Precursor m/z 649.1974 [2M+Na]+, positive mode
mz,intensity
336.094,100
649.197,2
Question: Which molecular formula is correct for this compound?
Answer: C14H14F3N3O2
Question: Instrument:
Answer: Bruker timsTOF Pro 2
Question: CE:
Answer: 20/40/60 eV combined
Question: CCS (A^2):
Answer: 251.9
